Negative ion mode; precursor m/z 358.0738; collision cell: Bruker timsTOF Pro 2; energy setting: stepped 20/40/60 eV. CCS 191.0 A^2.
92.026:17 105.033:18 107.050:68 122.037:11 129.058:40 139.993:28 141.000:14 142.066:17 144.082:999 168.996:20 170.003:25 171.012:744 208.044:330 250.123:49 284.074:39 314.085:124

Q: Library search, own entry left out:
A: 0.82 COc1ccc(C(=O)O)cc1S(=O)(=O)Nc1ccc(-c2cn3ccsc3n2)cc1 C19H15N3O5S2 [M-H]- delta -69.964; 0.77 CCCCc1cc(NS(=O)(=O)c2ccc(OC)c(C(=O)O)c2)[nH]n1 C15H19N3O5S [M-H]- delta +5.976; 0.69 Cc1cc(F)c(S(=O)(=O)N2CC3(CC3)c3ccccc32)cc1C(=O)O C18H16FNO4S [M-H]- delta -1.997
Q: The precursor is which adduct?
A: [M-H]-
Q: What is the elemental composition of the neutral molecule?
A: C18H17NO5S
Q: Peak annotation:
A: 314.085 C17H16NO3S-; 208.044 C10H10NO2S-; 171.012 C7H7O3S-; 144.082 C10H10N-; 107.050 C7H7O-
Q: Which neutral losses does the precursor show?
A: CO2 (carbon dioxide) to 314.085
Q: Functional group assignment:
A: carboxylic acid, methoxy, aniline nitrogen, sulfonamide, benzene ring
Q: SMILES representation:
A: COc1cc(S(=O)(=O)N2CC3(CC3)c3ccccc32)ccc1C(=O)O
Q: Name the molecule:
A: 4-({1',2'-dihydrospiro[cyclopropane-1,3'-indol]-1'-yl}sulfonyl)-2-methoxybenzoic acid
